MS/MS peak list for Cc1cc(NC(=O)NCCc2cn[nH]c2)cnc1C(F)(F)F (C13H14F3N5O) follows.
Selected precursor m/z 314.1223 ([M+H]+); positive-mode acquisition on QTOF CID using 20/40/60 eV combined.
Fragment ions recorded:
High [> 30 %]: 157.058, 183.037 [C8H5F2N2O+], 203.044 [C8H6F3N2O+], 314.124 [C13H15F3N5O+] | Mid [5–30 %]: 95.061, 107.061, 112.088 [C5H10N3+], 133.040 [C7H5N2O+], 177.064 [C7H8F3N2+], 294.117 [C13H14F2N5O+] | Low [≤ 5 %]: 105.045, 110.041, 119.024 [C6H3N2O+], 128.031 [C6H4F2N+], 137.052 [C7H6FN2+], 163.031 [C8H4FN2O+]
